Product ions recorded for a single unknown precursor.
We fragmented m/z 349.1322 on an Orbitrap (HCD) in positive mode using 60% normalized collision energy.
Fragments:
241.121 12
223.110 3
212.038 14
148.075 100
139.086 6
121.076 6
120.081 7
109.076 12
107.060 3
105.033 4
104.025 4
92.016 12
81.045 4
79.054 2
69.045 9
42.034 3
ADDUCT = [M+H]+
PRECURSOR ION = C16H21N4O3S+
FRAGMENTS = 212.038 C9H10NO3S+, 148.075 C9H10NO+, 121.076 C7H9N2+, 120.081 C8H10N+, 109.076 C6H9N2+, 105.033 C7H5O+, 92.016 C2H6NOS+, 69.045 C3H5N2+
DIAGNOSTIC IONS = 105.033 = benzoyl
FORMULA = C16H20N4O3S
GROUPS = amide, sulfonamide, benzene ring, imidazole
SMILES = C(=O)(c1ccc(S(=O)(=O)N(C)C)cc1)N1CC(Cn2ccnc2)C1
